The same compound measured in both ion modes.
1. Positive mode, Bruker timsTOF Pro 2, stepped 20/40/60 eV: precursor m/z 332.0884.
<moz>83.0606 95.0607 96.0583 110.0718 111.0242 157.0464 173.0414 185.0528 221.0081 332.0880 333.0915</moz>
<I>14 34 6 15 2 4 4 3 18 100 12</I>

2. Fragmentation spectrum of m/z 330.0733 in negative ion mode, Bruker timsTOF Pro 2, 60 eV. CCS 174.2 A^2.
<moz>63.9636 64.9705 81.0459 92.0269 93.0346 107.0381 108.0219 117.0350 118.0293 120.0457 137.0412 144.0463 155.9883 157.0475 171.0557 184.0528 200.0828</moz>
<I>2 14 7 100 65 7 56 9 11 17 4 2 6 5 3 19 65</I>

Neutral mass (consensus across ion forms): 331.0811 from 332.0884 as [M+H]+, 331.0806 from 330.0733 as [M-H]-
Formula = C13H15F2N3O3S
Fragments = from the [M+H]+ precursor, 221.0081 C8H7F2O3S+, 157.0464 C8H7F2O+, 110.0718 C5H8N3+, 95.0607 C5H7N2+, 83.0606 C4H7N2+
Smiles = C(NS(=O)(=O)c1ccc(OCC(F)F)cc1)c1ccnn1C
Name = 4-(2,2-difluoroethoxy)-N-[(1-methyl-1H-pyrazol-5-yl)methyl]benzene-1-sulfonamide
